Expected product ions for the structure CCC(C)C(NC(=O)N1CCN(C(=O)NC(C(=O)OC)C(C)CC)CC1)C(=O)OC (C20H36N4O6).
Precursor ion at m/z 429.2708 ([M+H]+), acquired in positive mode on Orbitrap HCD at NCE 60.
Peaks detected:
over 30%	87.091 [C4H11N2+],113.070 [C5H9N2O+]
5 to 30%	44.049 [C2H6N+],70.028 [C3H4NO+],70.065 [C4H8N+],71.060 [C3H7N2+],88.039 [C3H6NO2+]
up to 5%	85.076 [C4H9N2+]
